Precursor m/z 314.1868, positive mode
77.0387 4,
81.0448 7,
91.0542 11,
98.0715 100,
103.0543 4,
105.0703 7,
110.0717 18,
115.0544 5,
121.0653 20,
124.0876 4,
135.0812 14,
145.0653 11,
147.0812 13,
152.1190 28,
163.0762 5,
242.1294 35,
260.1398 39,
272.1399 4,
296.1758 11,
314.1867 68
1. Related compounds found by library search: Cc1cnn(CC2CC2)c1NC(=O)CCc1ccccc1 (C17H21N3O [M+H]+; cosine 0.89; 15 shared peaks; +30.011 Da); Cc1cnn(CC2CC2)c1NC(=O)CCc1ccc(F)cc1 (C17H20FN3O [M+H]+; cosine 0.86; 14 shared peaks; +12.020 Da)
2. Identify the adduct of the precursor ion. [M+H]+
3. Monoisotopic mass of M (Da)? 313.1790
4. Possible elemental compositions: C18H23N3O2 (+1.6 ppm), C12H25F2N3O4 (-5.7 ppm), C16H22F3N3 (+9.4 ppm); 26 CHNOPSFCl formulas within 10 ppm
5. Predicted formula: C18H23N3O2
6. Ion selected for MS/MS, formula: C18H24N3O2+
7. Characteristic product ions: 91.0542 = benzyl/tropylium
8. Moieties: amide, methoxy, benzene ring, pyrazole
9. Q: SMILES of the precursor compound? COc1cccc(CCC(=O)Nc2c(C)cnn2CC2CC2)c1
10. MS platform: Bruker timsTOF Pro 2
11. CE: stepped 20/40/60 eV
12. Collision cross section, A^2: 174.8
